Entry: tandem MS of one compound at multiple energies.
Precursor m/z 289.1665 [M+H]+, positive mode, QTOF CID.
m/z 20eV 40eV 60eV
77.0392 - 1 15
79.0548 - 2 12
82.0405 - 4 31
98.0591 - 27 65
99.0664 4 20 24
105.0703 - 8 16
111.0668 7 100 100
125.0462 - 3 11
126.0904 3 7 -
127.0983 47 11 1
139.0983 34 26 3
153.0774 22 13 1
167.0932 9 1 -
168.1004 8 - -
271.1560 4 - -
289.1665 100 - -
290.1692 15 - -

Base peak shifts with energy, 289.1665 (C15H21N4O2+) first, then 111.0668 (C4H7N4+) at the top of the ramp.
Molecular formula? C15H20N4O2
Structure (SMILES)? C(=O)(COc1ccc(C)c(C)c1)Nc1nc(C)nn1CC
